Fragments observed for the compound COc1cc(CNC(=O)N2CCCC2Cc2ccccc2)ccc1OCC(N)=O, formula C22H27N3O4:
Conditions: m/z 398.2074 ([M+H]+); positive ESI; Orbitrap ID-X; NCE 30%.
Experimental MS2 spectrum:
> 30 %: [188.1071 [C12H14NO+]; 194.0812 [C10H12NO3+]; 137.0595 [C8H9O2+]; 162.1276 [C11H16N+]; 160.1119 [C11H14N+]]
5–30 %: [217.1340 [C13H17N2O+]]
